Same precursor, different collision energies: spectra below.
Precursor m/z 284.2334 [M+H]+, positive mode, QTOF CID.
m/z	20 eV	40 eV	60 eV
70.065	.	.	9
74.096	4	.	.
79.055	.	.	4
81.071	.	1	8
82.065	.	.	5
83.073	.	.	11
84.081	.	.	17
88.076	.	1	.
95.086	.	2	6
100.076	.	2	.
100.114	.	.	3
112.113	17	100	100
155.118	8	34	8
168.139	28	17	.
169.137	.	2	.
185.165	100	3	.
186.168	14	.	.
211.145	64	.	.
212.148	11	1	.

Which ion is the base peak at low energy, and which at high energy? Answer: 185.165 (C10H21N2O+) and 112.113 (C7H14N+), respectively.
{"formula": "C15H29N3O2", "smiles": "CCC(=O)N1CCCC(C(C)NC(=O)NC(C)(C)C)C1", "name": "3-tert-butyl-1-[1-(1-propanoylpiperidin-3-yl)ethyl]urea"}
